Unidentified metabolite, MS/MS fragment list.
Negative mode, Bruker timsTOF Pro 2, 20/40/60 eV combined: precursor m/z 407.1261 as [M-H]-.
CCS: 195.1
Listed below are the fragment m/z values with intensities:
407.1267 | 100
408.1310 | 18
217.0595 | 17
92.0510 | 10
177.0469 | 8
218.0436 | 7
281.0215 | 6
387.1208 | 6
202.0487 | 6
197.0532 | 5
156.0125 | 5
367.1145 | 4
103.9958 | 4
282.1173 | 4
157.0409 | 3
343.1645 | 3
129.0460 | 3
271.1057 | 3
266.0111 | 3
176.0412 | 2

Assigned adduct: [M-H]-. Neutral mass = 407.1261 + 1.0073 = 408.1334 Da.
Even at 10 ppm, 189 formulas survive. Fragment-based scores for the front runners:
C15H17F5N6O2 +0.2 ppm, 73%
C14H18FN10O2P -0.5 ppm, 73%
C17H23F3N2O4S +0.8 ppm, 82%
C15H20N8O4S +1.4 ppm, 76%
Flag: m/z 387.1208 has no C15H20N8O4S-derived formula; C17H23F3N2O4S gives C17H21F2N2O4S-.
C17H23F3N2O4S is favoured by the fragmentation data (+0.8 ppm; RDBE 6).
Fragment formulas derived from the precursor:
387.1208 C17H21F2N2O4S-, loss of hydrogen fluoride (FH)
281.0215 C9H8F3N2O3S-, loss of C8H14O
202.0487 C9H7F3NO-, loss of C8H15NO3S
156.0125 C6H6NO2S-, loss of C11H16F3NO2
92.0510 C6H6N-, loss of C11H16F3NO4S
Structural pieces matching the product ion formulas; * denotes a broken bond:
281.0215 *NS(=O)(=O)c1ccc(C(=O)NCC(F)(F)F)cc1
202.0487 *c1ccc(C(=O)NCC(F)(F)F)cc1
156.0125 *NS(=O)(=O)c1ccc(*)cc1
So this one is 4-({[1-(1-hydroxy-2-methylpropyl)cyclopropyl]methyl}sulfamoyl)-N-(2,2,2-trifluoroethyl)benzamide, C17H23F3N2O4S, with SMILES CC(C)C(O)C1(CNS(=O)(=O)c2ccc(C(=O)NCC(F)(F)F)cc2)CC1.
